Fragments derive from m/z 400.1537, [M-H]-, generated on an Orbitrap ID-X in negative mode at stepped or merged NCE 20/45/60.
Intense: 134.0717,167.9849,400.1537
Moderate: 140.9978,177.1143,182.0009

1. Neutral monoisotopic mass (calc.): 401.1619
2. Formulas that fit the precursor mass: C19H32NO2PS2 (-0.6 ppm), C14H24F4N5O2P (+1.5 ppm), C20H24ClN5O2 (-2.2 ppm), C14H29Cl2N5O4 (+3.3 ppm), C11H25F2N9OS2 (+4.5 ppm); 55 CHNOPSFCl formulas within 5 ppm
3. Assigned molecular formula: C20H24ClN5O2
4. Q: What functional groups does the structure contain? methoxy, urea, benzene ring, piperidine, pyrimidine, aryl chloride
5. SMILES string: COc1ccc(Cl)cc1NC(=O)N1CCC(N(c2ccncn2)C2CC2)CC1
